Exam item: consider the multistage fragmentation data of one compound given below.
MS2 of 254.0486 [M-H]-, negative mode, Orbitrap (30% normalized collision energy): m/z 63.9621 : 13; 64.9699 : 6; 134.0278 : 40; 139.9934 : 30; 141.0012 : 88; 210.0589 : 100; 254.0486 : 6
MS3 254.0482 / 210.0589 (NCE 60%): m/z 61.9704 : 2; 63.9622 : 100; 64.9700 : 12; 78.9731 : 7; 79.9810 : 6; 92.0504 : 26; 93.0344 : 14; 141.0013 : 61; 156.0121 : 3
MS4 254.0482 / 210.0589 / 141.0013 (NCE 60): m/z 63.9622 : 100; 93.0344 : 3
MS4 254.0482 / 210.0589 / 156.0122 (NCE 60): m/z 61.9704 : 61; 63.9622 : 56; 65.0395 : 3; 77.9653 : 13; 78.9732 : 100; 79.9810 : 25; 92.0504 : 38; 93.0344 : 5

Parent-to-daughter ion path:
C11H12NO4S-, minus CO2 gives C10H12NO2S-, minus C4H7N gives C6H5O2S-
C11H12NO4S-, minus CO2 gives C10H12NO2S-, minus C4H6 gives C6H6NO2S-
Question: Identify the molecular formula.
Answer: C11H13NO4S
Question: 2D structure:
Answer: O=C(O)c1ccc(S(=O)(=O)N2CCCC2)cc1
